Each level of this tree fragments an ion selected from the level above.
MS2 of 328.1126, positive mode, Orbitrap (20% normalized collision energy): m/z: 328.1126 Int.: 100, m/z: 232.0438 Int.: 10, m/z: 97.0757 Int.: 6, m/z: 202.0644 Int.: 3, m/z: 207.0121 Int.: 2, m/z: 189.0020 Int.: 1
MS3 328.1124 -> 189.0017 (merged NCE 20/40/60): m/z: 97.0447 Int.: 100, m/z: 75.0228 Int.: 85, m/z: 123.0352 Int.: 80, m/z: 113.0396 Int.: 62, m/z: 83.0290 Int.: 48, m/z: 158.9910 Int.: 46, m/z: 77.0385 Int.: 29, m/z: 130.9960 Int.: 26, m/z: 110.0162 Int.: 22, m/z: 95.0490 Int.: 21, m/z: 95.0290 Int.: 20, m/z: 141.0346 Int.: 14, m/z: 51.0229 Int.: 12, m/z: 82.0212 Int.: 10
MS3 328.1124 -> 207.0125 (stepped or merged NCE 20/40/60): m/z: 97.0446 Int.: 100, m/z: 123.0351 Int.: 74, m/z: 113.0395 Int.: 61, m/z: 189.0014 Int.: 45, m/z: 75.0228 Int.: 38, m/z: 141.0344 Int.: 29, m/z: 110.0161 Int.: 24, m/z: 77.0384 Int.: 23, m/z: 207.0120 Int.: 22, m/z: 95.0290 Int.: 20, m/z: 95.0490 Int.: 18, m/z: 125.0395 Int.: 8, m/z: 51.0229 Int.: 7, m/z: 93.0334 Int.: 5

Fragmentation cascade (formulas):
C14H19FN3O3S+ -(C7H13N3)-> C7H6FO3S+
Give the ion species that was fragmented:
[M+H]+
What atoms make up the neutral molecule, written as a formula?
C14H18FN3O3S
What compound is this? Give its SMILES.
COc1ccc(F)cc1S(=O)(=O)NCCn1nc(C)cc1C
